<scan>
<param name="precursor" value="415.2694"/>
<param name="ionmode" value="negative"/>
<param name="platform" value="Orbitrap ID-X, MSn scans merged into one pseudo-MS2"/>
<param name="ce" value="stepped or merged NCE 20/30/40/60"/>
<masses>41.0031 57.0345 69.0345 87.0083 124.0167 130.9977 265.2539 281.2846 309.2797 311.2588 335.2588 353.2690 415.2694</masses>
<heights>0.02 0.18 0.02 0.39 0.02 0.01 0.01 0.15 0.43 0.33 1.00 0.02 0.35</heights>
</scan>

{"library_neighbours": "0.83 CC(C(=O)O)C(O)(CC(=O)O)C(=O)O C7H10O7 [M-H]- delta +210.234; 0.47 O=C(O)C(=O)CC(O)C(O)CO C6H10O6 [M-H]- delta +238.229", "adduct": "[M-H]-", "candidate_formulas": "C22H40O7 (-1.7 ppm), C19H40F3N2O2P (-3.1 ppm), C20H39F3O5 (+4.1 ppm); 22 CHNOPSFCl formulas within 5 ppm", "formula": "C22H40O7", "np_class": "Fatty acids / Fatty Acids and Conjugates / Dicarboxylic acids", "name": "Agaric acid", "smiles": "CCCCCCCCCCCCCCCCC(C(=O)O)C(O)(CC(=O)O)C(=O)O"}
